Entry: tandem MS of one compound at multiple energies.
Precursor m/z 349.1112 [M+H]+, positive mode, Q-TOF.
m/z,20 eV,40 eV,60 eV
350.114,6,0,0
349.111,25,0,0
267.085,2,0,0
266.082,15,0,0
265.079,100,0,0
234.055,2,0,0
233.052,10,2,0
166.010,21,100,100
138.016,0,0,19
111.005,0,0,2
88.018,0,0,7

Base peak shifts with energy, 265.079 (C13H11F2N2O2+) first, then 166.010 (C8H2F2NO+) at the top of the ramp.
FRAGMENTS: 265.079 C13H11F2N2O2+, 233.052 C12H7F2N2O+, 166.010 C8H2F2NO+, 138.016 C7H2F2N+
FORMULA: C16H14F2N4O3
SMILES: C(#N)c1cc(F)c(C(=O)N2CC(OC)CC2c2nc(C)no2)c(F)c1
